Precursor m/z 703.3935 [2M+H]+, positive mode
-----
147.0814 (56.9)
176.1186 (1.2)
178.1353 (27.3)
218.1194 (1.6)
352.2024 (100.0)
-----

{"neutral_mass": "351.1947", "formula": "C21H25N3O2", "fragments": "352.2024 C21H26N3O2+; 178.1353 C10H16N3+; 147.0814 C10H11O+", "groups": "amide; methoxy; tertiary amine; benzene ring; pyridine; piperazine", "smiles": "c1cnccc1CN1CCN(C(=O)C2CCc3cc(OC)ccc32)CC1", "name": "1-(5-methoxy-2,3-dihydro-1H-indene-1-carbonyl)-4-[(pyridin-4-yl)methyl]piperazine", "instrument": "Bruker timsTOF Pro 2", "collision_energy": "20/40/60 eV combined", "ccs": "272.9"}
